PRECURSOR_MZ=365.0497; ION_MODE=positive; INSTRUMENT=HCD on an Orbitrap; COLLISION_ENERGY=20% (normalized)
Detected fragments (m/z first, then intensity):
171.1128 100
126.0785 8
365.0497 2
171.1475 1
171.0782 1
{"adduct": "[M+H]+", "candidate_formulas": "C13H10ClFN8S (+0.7 ppm), C9H13Cl2F3N6O2 (-1.3 ppm), C13H15ClF5O2P (+1.6 ppm), C14H18Cl2N2O3S (+2.5 ppm); 86 CHNOPSFCl formulas within 5 ppm", "formula": "C14H18Cl2N2O3S", "precursor_ion": "C14H19Cl2N2O3S+", "fragments": "171.1128 C8H15N2O2+; 126.0785 C6H10N2O+", "smiles": "NC(=O)C1(O)CCCN(CC[S+]([O-])c2cc(Cl)ccc2Cl)C1"}
